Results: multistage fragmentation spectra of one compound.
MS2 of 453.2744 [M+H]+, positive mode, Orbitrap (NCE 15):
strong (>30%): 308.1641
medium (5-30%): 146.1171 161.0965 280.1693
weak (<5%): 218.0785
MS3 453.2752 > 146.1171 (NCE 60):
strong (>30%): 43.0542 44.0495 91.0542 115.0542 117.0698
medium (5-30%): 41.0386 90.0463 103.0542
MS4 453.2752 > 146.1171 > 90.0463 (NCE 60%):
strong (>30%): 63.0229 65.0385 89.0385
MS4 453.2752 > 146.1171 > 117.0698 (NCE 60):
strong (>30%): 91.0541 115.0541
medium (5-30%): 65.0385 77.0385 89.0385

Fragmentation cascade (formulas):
C27H37N2O4+ -(C20H21NO2)-> C7H16NO2+ -(H10NO2)-> C7H6+
formula	C27H36N2O4
smiles	COC(=O)C(CC(C)C)NC(=O)C(Cc1ccccc1)NC(=O)c1ccc(C(C)(C)C)cc1
